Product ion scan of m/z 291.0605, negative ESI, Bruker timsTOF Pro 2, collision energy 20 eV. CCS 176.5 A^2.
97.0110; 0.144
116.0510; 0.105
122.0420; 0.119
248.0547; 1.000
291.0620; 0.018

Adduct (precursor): [M-H]-. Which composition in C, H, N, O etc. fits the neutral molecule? C14H13FN2O2S. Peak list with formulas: 248.0547 C13H11FNOS-; 122.0420 C7H5FN-; 116.0510 C8H6N-; 97.0110 C5H5S-. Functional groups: amide, benzene ring, thiophene, aryl fluoride. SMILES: Cc1cscc1C(=O)NC(C(N)=O)c1ccc(F)cc1.
